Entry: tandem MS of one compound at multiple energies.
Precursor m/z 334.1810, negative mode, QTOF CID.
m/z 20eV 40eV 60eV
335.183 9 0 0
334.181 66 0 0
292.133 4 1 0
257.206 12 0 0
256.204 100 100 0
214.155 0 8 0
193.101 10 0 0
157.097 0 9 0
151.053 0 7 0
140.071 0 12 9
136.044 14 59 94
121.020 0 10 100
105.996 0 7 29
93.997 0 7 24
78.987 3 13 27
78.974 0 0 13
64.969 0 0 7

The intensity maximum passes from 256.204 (C13H26N3O2-) at low energy to 121.020 (C3H7NO2S-) at high energy.
{"adduct": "[M-H]-", "formula": "C14H29N3O4S", "smiles": "C(NC(=O)C(C)(C)C)C(=O)NCCCN(C(C)C)S(C)(=O)=O"}
